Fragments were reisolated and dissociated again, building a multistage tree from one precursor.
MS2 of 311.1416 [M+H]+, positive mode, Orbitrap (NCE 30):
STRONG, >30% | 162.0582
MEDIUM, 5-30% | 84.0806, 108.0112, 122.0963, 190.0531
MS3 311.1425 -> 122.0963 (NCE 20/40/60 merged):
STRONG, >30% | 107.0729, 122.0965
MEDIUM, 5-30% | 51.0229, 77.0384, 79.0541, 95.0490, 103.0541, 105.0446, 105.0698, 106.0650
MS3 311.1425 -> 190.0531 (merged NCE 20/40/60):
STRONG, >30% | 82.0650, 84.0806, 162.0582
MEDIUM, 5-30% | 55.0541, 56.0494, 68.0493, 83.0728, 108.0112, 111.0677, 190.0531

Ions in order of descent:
C15H23N2O3S+ -(C7H11NO3S)-> C8H12N+
C15H23N2O3S+ -(C8H11N)-> C7H12NO3S+
1. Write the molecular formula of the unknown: C15H22N2O3S
2. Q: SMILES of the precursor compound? Cc1cc(C)cc(NC(=O)C2CCN(S(C)(=O)=O)CC2)c1
